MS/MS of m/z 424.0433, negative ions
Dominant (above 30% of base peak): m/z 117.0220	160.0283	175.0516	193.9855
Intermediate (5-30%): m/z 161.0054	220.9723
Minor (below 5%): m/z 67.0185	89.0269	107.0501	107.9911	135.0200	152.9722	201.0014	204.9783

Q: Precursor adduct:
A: [M-H]-
Q: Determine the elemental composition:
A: C20H15N3O4S2
Q: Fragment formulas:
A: 193.9855 C7H4N3S2-, 117.0220 C7H3NO-, 107.0501 C7H7O-, 89.0269 C6H3N-
Q: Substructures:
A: amide; methoxy; benzene ring; furan; thiophene; thiazole
Q: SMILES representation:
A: COc1ccc(C(=O)Nc2nc(-c3cccs3)c(NC(=O)c3ccco3)s2)cc1
Q: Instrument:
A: Bruker timsTOF Pro 2
Q: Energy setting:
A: 60 eV
Q: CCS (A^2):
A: 204.0
